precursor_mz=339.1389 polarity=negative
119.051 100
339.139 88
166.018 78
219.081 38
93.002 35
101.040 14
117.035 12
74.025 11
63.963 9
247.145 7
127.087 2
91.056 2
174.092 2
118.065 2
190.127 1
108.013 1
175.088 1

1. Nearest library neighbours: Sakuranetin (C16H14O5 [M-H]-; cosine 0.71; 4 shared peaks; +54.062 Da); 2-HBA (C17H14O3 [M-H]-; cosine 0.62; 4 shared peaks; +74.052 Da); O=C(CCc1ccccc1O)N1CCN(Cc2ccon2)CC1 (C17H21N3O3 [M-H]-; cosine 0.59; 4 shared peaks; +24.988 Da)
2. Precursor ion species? [M-H]-
3. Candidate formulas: C16H22ClFN4O (-1.3 ppm), C16H24N2O4S (+1.5 ppm), C18H25ClO4 (+6.0 ppm), C18H22F2O4 (-7.2 ppm); 59 CHNOPSFCl formulas within 10 ppm
4. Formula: C16H24N2O4S
5. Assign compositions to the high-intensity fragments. 119.051 C8H7O-; 117.035 C8H5O-; 101.040 C8H5-; 93.002 C2H5O2S-; 63.963 O2S-
6. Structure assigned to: N-[2-(5,5-dimethyl-2-phenylmorpholin-4-yl)-2-oxoethyl]ethane-1-sulfonamide
7. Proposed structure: CCS(=O)(=O)NCC(=O)N1CC(c2ccccc2)OCC1(C)C
8. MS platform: Bruker timsTOF Pro 2
9. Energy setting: 20/40/60 eV combined
10. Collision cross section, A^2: 179.1
